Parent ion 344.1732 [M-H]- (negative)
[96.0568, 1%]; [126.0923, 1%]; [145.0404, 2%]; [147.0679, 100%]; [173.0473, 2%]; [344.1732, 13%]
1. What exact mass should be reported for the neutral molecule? 345.1801
2. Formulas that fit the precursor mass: C17H23N5O3 (+1.1 ppm), C12H23F4N5O2 (+4.9 ppm), C14H27N5O3S (-8.6 ppm); 36 CHNOPSFCl formulas within 10 ppm
3. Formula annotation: C17H23N5O3
4. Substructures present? urea; morpholine; pyrazole; pyrimidine
5. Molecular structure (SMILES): C1N(C(=O)Nc2ccnc3cc(C)nn23)CC(C)OC12CCOCC2
6. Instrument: Bruker timsTOF Pro 2
7. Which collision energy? 40 eV
8. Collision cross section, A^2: 183.9
